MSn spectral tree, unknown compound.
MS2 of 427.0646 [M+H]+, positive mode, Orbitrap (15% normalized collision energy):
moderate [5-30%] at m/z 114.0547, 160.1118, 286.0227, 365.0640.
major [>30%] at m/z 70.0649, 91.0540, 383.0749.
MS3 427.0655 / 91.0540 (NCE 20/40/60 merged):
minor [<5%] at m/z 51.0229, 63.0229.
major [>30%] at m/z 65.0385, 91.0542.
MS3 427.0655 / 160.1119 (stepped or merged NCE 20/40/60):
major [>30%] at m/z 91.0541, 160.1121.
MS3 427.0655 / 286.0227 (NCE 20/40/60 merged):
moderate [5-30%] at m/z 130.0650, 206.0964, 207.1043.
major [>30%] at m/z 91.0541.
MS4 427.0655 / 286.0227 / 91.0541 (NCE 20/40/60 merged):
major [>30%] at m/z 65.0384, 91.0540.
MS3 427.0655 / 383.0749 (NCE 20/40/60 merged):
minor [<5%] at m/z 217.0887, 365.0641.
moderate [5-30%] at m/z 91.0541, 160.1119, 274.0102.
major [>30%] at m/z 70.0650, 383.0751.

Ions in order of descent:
C21H20BrN2O3+, minus C14H13BrN2O3 gives C7H7+
C21H20BrN2O3+, minus C10H6BrNO3 gives C11H14N+
C21H20BrN2O3+, minus CO2 gives C20H20BrN2O+
1. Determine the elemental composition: C21H19BrN2O3
2. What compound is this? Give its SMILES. O=C(c1c[nH]c2ccc(Br)cc12)C1CCCN1C(=O)OCc1ccccc1
